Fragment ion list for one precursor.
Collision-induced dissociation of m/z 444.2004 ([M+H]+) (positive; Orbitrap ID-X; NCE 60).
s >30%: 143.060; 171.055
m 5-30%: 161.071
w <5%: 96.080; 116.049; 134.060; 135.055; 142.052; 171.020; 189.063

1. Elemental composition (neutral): C23H24F3N5O
2. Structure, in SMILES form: c1cnn(-c2cccc(C(=O)N3CCC(CN(C)c4cc(C(F)(F)F)ccn4)CC3)c2)c1
